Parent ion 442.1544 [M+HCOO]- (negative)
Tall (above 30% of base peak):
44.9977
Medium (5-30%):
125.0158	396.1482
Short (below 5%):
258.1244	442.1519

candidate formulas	C22H24ClN3O2 (+1.2 ppm), C12H22ClF2N9O2 (+2.2 ppm), C18H22F3N5S (+3.5 ppm), C20H20F5N3 (-3.9 ppm); 52 CHNOPSFCl formulas within 5 ppm
formula	C22H24ClN3O2
fragments	396.1482 C22H23ClN3O2-, 258.1244 C14H16N3O2-, 125.0158 C7H6Cl-
name	N-[2-(4-CHLOROPHENYL)ETHYL]-5-METHYL-6-OXO-5H,6H,6AH,7H,8H,9H,10H-PYRIDO[1,2-A]QUINOXALINE-3-CARBOXAMIDE
smiles	CN1C(=O)C2CCCCN2c2ccc(C(=O)NCCc3ccc(Cl)cc3)cc21
instrument	Orbitrap ID-X, MSn scans merged into one pseudo-MS2
collision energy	NCE 15/20/40/60 merged
